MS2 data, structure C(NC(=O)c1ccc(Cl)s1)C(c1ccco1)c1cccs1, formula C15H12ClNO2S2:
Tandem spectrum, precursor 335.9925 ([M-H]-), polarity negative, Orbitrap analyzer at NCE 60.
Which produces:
135.0267 100 C8H7S-
116.9564 81 C4H2ClS-
80.9798 76 C4HS-
41.9980 38 CNO-
106.9954 21 C6H3S-
56.9798 21
163.0213 17 C9H7OS-
133.0110 15 C8H5S-
